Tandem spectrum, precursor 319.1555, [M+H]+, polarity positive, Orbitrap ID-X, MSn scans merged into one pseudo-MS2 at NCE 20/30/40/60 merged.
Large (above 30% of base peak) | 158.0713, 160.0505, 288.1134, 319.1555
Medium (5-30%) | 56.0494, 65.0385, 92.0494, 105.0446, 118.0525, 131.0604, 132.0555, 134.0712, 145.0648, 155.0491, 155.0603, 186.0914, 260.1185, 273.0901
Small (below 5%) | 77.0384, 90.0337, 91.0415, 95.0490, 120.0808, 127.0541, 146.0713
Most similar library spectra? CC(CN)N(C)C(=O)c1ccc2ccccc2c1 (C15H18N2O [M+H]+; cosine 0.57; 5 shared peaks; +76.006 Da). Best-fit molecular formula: C19H18N4O. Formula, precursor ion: C19H19N4O+. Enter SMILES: CNC(=O)C1=C(C)Nc2nc3ccccc3n2C1c1ccccc1.
